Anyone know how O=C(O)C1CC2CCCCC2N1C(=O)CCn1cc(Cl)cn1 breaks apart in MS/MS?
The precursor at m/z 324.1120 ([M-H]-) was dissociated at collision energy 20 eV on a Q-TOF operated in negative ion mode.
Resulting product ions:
- 30-100%: 100.991 [C3H2ClN2-]	222.114 [C12H16NO3-]
- 5-30%: 168.103 [C9H14NO2-]	324.112 [C15H19ClN3O3-]
- 0-5%: 178.124 [C11H16NO-]
Ion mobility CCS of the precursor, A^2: 176.0
